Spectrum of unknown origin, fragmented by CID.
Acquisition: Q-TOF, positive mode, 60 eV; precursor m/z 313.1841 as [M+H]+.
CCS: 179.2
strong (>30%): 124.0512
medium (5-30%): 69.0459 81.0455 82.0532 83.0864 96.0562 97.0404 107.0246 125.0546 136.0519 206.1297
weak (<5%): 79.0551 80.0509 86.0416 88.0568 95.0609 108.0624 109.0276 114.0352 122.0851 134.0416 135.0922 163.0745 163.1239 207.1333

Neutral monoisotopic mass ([M+H]+): 313.1841 - 1.0073 = 312.1768 Da
23 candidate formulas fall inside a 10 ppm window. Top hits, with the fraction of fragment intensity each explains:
C10H20N10O2 -0.8 ppm, 67%
C15H22F2N4O +2.1 ppm, 80%
C14H24N4O4 -9.4 ppm, 75%
Fragment-based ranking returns C15H22F2N4O; error = +2.1 ppm, RDBE = 6.
Peak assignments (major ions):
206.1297 C11H16N3O+, loss of C4H7F2N
136.0519 C6H6N3O+, loss of C9H17F2N
124.0512 C5H6N3O+, loss of C10H17F2N
97.0404 C4H5N2O+, loss of C11H18F2N2
83.0864 C6H11+, loss of C9H12F2N4O
82.0532 C4H6N2+, loss of C11H17F2N2O
69.0459 C3H5N2+, loss of C12H18F2N2O
Possible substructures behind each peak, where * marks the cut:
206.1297 *C(=O)Nc1cn(C)nc1C1CCCCC1
124.0512 *C(=O)Nc1cn(C)nc1*
83.0864 *C1CCCCC1
82.0532 *c1cn(C)nc1*
Structure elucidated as Cn1cc(NC(=O)N2CCC(F)(F)C2)c(C2CCCCC2)n1; its formula is C15H22F2N4O.
